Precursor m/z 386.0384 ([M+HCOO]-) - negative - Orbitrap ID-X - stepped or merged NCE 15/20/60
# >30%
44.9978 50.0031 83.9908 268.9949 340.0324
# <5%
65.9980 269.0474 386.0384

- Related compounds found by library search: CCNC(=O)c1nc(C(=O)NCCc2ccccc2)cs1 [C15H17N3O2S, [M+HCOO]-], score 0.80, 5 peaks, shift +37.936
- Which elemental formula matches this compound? C14H13ClFN3O2S
- Structure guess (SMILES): CCNC(=O)c1nc(C(=O)NCc2ccc(F)c(Cl)c2)cs1
